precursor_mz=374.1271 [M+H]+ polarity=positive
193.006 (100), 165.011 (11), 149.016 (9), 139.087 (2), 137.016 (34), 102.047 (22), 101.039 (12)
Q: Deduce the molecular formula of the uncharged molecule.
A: C19H20ClN3O3
Q: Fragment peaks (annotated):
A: 193.006 C10H6ClO2+, 165.011 C9H6ClO+, 149.016 C9H6Cl+, 137.016 C8H6Cl+, 102.047 C8H6+, 101.039 C8H5+
Q: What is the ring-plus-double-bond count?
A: 11
Q: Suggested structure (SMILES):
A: Cc1n[nH]c(C)c1C1COCCN1C(=O)c1oc2ccc(Cl)cc2c1C
Q: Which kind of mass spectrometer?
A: Bruker timsTOF Pro 2
Q: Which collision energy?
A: 60 eV
Q: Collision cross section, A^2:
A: 196.0
